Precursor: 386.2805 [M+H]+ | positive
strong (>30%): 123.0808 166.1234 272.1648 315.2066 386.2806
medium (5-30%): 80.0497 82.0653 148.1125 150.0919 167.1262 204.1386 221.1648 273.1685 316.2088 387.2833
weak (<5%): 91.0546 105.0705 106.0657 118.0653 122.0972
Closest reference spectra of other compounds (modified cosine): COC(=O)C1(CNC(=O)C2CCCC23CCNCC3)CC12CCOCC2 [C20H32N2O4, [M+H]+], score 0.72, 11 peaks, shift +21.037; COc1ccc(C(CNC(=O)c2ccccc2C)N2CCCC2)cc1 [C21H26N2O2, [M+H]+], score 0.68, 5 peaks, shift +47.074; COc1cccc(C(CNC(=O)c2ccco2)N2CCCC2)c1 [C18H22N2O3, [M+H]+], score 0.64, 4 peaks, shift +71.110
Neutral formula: C23H35N3O2
Main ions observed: 315.2066 C19H27N2O2+; 272.1648 C17H22NO2+; 221.1648 C13H21N2O+; 166.1234 C10H16NO+; 150.0919 C9H12NO+; 148.1125 C10H14N+; 123.0808 C8H11O+; 80.0497 C5H6N+
Name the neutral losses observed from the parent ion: C4H9N (pyrrolidine) to 315.2066
Notes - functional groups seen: amide; methoxy; secondary amine; tertiary amine; benzene ring; piperidine; pyrrolidine
Candidate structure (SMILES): COc1cccc(C(CNC(=O)C2CCCC23CCNCC3)N2CCCC2)c1
Which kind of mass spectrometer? Bruker timsTOF Pro 2
Energy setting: 20/40/60 eV combined
Collision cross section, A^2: 199.3
